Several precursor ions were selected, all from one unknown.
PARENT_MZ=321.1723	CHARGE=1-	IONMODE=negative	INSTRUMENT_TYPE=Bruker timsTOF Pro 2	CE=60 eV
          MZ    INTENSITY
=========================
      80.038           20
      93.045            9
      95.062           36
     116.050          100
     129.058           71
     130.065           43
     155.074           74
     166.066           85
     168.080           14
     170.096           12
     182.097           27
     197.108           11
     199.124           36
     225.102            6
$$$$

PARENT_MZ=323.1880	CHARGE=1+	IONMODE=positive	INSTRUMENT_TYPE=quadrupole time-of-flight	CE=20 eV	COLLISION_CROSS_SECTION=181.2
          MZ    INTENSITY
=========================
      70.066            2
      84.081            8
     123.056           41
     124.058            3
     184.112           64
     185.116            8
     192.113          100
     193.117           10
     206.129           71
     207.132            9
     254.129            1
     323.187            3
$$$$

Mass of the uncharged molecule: 322.1796 from 321.1723 as [M-H]-, 322.1807 from 323.1880 as [M+H]+.
Formula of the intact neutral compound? C19H22N4O. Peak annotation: from the [M-H]- precursor, 166.066 C12H8N-, 155.074 C11H9N-, 130.065 C9H8N-, 129.058 C9H7N-, 116.050 C8H6N-. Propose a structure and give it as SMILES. CCc1cc(C(=O)N2CCCCC2c2cc3ccccc3[nH]2)[nH]n1.
